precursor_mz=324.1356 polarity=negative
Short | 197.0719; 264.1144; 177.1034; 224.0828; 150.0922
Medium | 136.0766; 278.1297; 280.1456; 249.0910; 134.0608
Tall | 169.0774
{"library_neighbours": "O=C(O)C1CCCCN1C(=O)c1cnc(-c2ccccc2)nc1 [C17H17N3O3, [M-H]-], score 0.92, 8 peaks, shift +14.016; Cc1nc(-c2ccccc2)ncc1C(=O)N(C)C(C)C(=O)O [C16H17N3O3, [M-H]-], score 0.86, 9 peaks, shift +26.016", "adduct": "[M-H]-", "neutral_mass": "325.1426", "candidate_formulas": "C18H19N3O3 (+0.7 ppm), C11H19N9OS (-1.4 ppm), C10H23N5O5S (+2.7 ppm), C12H21F2N3O5 (-6.3 ppm); 39 CHNOPSFCl formulas within 10 ppm", "formula": "C18H19N3O3", "fragments": "280.1456 C17H18N3O-, 278.1297 C17H16N3O-, 197.0719 C12H9N2O-, 169.0774 C11H9N2-", "smiles": "Cc1nc(-c2ccccc2)ncc1C(=O)N1CCCCC1C(=O)O", "instrument": "Bruker timsTOF Pro 2", "collision_energy": "40 eV", "ccs": "183.1"}
